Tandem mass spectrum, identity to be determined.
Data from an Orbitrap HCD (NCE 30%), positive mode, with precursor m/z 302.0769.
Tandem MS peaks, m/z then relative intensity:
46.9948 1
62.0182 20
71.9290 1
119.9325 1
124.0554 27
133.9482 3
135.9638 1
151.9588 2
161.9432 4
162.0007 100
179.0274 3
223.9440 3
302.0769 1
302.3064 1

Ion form [M+H]+; neutral M computed as 302.0769 - 1.0073 = 301.0696.
Elemental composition C15H12FN3OS (+3.7 ppm, RDBE 11), picked from 21 formulas within 5 ppm.
Subformula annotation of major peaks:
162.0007 C8H4NOS+, loss of C7H9FN2
124.0554 C7H7FN+, loss of C8H6N2OS
Proposed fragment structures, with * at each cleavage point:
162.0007 *C(=O)c1ccc2ncsc2c1
124.0554 *C(C)c1ncccc1F
It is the C15H12FN3OS compound drawn as Fc1cccnc1C(C)NC(=O)c1ccc2ncsc2c1.
